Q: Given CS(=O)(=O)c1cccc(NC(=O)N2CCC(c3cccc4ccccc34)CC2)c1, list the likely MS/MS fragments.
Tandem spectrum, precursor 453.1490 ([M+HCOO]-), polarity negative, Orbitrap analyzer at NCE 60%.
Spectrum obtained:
63.9620 (rel. int. 18), 78.9856 (rel. int. 26), 117.0219 (rel. int. 41), 132.0453 (rel. int. 100), 133.0168 (rel. int. 43), 170.0282 (rel. int. 37), 180.9841 (rel. int. 34), 196.0075 (rel. int. 98)
